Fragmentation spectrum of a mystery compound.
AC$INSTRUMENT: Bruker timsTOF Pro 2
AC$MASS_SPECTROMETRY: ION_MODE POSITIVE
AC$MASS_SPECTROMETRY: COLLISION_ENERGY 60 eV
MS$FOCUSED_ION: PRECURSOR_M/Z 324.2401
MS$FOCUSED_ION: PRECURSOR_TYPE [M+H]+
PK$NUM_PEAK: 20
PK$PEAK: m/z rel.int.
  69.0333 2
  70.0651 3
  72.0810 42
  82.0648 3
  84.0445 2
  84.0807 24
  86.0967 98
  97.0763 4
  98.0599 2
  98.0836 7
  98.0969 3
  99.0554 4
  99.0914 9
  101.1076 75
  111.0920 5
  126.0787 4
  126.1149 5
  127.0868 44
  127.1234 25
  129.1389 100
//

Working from [M+H]+: M = 324.2401 - 1.0073 = 323.2328 Da.
Accurate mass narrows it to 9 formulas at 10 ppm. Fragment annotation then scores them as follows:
C13H30FN5O3 -1.4 ppm, 81%
C16H29N5O2 +2.2 ppm, 93%
C11H30ClN9 +4.8 ppm, 80%
C11H27F2N9 -9.0 ppm, 82%
C14H28F3N5 +9.7 ppm, 82%
The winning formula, C16H29N5O2, shows a +2.2 ppm deviation and RDBE 5.
Fragments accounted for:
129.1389 C7H17N2+, loss of C9H13N3O2
127.1234 C7H15N2+, loss of C9H15N3O2
127.0868 C6H11N2O+, loss of C10H19N3O
101.1076 C5H13N2+, loss of C11H17N3O2
99.0914 C5H11N2+, loss of C11H19N3O2
98.0836 C5H10N2+, loss of C11H20N3O2
86.0967 C5H12N+, loss of C11H18N4O2
84.0807 C5H10N+, loss of C11H20N4O2
72.0810 C4H10N+, loss of C12H20N4O2
Substructure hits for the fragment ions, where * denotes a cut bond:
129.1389 *N1CCCN(CC)CC1
127.1234 *N1CCCN(CC)CC1
127.0868 *Cc1nc(C(C)C)no1
101.1076 *N1CCCN(*)CC1
We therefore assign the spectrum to CCN1CCCN(C(=O)NCCCc2nc(C(C)C)no2)CC1, a compound of formula C16H29N5O2.
